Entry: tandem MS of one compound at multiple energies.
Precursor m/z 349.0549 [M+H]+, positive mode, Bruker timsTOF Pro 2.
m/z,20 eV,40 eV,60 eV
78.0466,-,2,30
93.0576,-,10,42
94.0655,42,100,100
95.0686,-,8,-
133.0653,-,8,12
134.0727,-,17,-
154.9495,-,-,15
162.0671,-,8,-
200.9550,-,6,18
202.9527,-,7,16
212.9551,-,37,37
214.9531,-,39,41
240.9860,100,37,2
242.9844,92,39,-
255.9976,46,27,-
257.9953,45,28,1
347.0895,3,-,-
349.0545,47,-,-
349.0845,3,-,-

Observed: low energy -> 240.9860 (C10H10BrO2+) base peak; high energy -> 94.0655 (C6H8N+) base peak.
Q: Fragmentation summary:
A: 255.9976 C10H11BrNO2+, 240.9860 C10H10BrO2+, 212.9551 C8H6BrO2+, 200.9550 C7H6BrO2+, 154.9495 C6H4Br+, 134.0727 C9H10O+, 133.0653 C9H9O+, 94.0655 C6H8N+
Q: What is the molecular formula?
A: C16H17BrN2O2
Q: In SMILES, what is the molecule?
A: Brc1cc(CNCc2cccnc2)cc2c1OCCCO2
